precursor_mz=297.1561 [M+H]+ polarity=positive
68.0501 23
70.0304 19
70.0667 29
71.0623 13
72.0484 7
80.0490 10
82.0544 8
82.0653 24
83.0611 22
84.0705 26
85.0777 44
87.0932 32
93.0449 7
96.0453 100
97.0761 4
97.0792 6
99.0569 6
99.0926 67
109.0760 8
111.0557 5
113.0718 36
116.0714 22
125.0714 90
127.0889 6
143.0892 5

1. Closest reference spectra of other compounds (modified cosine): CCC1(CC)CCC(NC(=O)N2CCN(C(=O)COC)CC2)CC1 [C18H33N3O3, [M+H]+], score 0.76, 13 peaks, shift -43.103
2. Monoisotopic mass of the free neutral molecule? 296.1485
3. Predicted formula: C13H20N4O4
4. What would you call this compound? 4-(2-methoxyacetyl)-N-[(3-methyl-1,2-oxazol-5-yl)methyl]piperazine-1-carboxamide
5. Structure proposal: COCC(=O)N1CCN(C(=O)NCc2cc(C)no2)CC1
6. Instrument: Bruker timsTOF Pro 2
7. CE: 60 eV
8. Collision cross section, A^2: 158.0
